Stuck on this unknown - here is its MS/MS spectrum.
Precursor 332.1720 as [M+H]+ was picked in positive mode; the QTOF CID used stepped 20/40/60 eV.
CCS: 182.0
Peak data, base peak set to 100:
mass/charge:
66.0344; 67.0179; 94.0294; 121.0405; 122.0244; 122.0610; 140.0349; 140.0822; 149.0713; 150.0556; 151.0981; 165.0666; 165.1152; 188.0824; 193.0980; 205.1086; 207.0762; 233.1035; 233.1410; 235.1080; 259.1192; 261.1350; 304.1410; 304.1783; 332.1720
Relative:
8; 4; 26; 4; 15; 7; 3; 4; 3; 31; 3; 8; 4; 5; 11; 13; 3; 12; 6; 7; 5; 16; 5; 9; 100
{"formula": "C16H21N5O3", "smiles": "CCOc1cc(C(=O)N2CCOC(c3nc(CC)n[nH]3)C2)ccn1", "name": "4-(2-ethoxypyridine-4-carbonyl)-2-(3-ethyl-1H-1,2,4-triazol-5-yl)morpholine"}
